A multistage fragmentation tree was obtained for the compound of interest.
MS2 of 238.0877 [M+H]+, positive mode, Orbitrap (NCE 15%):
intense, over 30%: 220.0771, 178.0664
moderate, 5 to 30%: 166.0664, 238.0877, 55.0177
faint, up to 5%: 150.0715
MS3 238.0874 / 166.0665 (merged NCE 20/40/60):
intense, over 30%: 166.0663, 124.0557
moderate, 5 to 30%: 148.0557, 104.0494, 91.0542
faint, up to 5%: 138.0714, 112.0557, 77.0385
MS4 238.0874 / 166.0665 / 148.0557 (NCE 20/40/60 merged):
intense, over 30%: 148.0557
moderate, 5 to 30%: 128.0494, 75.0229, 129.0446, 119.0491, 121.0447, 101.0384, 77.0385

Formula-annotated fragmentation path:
C12H13FNO3+, minus C3H4O2 gives C9H9FNO+, minus H2O gives C9H7FN+
1. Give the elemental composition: C12H12FNO3
2. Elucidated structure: O=C(O)CCN1C(=O)CCc2cc(F)ccc21
3. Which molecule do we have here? 3-(6-fluoro-2-oxo-1,2,3,4-tetrahydroquinolin-1-yl)propanoic acid
